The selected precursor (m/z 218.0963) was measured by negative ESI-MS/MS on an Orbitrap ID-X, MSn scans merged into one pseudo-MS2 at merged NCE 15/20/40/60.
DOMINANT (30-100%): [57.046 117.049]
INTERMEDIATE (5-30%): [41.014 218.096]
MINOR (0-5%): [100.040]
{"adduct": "[M-H]-", "neutral_mass": "219.1041", "formula": "C8H17N3O2S", "smiles": "O=C(O)C(N)CCSCCN=C(C)N"}
